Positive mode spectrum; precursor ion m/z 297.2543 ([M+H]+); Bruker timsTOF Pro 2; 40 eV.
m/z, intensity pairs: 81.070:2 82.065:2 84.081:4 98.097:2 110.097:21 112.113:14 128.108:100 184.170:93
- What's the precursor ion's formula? C17H33N2O2+
- MS2 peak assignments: 184.170 C11H22NO+; 128.108 C7H14NO+; 110.097 C7H12N+
- What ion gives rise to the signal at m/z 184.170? C11H22NO+
- Which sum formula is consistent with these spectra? C17H32N2O2
- Sum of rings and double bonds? 3
- Can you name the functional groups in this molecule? amide, tertiary amine, piperidine
- Elucidated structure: CC(C)COC1CCN(C(C)C(=O)N2CCCCC2)CC1
- What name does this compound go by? 2-[4-(2-methylpropoxy)piperidin-1-yl]-1-(piperidin-1-yl)propan-1-one
